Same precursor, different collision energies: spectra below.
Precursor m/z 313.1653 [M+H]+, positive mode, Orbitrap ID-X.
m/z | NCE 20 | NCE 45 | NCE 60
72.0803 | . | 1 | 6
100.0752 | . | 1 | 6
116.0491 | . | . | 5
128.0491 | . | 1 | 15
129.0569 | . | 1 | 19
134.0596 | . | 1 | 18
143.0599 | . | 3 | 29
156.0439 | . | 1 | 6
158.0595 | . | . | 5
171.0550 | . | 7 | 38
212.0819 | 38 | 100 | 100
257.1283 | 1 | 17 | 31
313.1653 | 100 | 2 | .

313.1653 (C17H21N4O2+) dominates at low energy and 212.0819 (C12H10N3O+) at high energy.
Major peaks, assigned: 212.0819 C12H10N3O+, 129.0569 C9H7N+, 128.0491 C9H6N+. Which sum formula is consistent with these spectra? C17H20N4O2. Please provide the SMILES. CCN(CC)C(=O)Cn1ccc2ccc(-c3nnc(C)o3)cc21.
